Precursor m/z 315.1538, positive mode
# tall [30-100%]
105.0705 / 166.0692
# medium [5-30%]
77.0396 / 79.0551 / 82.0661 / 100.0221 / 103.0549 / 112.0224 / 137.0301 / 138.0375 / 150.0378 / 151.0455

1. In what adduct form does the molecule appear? [M+H]+
2. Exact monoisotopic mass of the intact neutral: 314.1453
3. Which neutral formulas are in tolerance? C18H22N2OS (+3.9 ppm), C20H23ClO (+8.9 ppm), C19H23O2P (+9.4 ppm); 39 CHNOPSFCl formulas within 10 ppm
4. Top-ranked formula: C18H22N2OS
5. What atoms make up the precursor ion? C18H23N2OS+
6. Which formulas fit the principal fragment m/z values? 166.0692 C9H12NS+, 105.0705 C8H9+, 100.0221 C4H6NS+, 79.0551 C6H7+, 77.0396 C6H5+
7. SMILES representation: Cc1cnc(C2CCN(C(=O)Cc3ccccc3C)CC2)s1
8. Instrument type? Bruker timsTOF Pro 2
9. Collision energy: 60 eV
10. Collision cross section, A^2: 172.5
